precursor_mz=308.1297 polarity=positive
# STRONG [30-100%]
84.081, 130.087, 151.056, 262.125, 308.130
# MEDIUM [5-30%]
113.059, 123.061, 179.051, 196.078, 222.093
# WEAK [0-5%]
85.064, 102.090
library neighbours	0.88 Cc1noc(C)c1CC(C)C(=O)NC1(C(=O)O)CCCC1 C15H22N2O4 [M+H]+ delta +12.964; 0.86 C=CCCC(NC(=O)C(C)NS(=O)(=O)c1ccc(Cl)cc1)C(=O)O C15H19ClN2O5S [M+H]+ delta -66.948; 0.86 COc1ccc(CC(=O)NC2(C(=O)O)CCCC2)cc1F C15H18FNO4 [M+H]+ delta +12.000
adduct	[M+H]+
neutral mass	307.1220
formula	C16H18FNO4
smiles	O=C(NC(CC1CC1)C(=O)O)C1COc2cc(F)ccc2C1
name	3-cyclopropyl-2-[(7-fluoro-3,4-dihydro-2H-1-benzopyran-3-yl)formamido]propanoic acid
instrument	Bruker timsTOF Pro 2
collision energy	20 eV
ccs	167.8
